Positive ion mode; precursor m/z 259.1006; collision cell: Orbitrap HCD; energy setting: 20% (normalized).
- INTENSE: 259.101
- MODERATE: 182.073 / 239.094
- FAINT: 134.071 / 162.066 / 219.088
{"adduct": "[M+H]+", "formula": "C10H12F2N4O2", "groups": "nitrile, pyrimidine", "smiles": "Cn1c(NCC(C)(F)F)c(C#N)c(=O)n(C)c1=O"}
